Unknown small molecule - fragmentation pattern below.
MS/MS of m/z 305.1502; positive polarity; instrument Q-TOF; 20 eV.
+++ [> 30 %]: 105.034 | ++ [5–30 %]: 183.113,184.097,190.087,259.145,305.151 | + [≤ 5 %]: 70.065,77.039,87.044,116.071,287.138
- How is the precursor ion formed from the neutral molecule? [M+H]+
- What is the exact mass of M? 304.1423
- Which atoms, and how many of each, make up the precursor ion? C16H21N2O4+
- Annotate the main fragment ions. 259.145 C15H19N2O2+, 190.087 C11H12NO2+, 184.097 C9H14NO3+, 183.113 C9H15N2O2+, 105.034 C7H5O+
- Assignment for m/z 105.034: C7H5O+
- What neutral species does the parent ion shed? CH2O2 (formic acid (or H2O + CO)) to 259.145
- Do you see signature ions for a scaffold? 105.034 = benzoyl; 77.039 = phenyl
- Provide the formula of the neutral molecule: C16H20N2O4
- In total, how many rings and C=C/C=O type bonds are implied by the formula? 8
- Substructures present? carboxylic acid, amide, benzene ring
- Name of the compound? 2-cyclopropyl-2-[4-(phenylformamido)butanamido]acetic acid
- What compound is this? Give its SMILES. c1ccc(C(=O)NCCCC(=O)NC(C(=O)O)C2CC2)cc1
